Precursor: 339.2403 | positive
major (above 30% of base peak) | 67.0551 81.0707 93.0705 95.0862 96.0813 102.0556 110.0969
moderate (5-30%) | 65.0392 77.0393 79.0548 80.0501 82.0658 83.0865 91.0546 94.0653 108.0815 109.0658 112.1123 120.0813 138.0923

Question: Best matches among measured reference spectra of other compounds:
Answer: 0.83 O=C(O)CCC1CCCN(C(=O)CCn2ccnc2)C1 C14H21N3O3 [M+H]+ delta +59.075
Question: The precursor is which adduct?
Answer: [M+H]+
Question: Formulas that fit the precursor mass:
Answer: C17H30N4O3 (+3.6 ppm), C15H32F2N4S (+4.3 ppm), C22H30N2O (-8.2 ppm); 17 CHNOPSFCl formulas within 10 ppm
Question: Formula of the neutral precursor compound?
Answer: C17H30N4O3
Question: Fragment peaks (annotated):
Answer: 110.0969 C7H12N+; 96.0813 C6H10N+; 95.0862 C7H11+; 93.0705 C7H9+; 67.0551 C5H7+
Question: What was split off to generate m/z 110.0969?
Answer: C10H19N3O3
Question: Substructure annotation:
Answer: methoxy; urea
Question: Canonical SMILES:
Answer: COC1(C)CCCN(C(=O)NC(C)c2nc(C(C)(C)C)no2)CC1
Question: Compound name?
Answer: N-[1-(3-tert-butyl-1,2,4-oxadiazol-5-yl)ethyl]-4-methoxy-4-methylazepane-1-carboxamide
Question: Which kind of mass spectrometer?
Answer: Bruker timsTOF Pro 2
Question: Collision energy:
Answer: 60 eV
Question: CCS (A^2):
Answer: 184.1
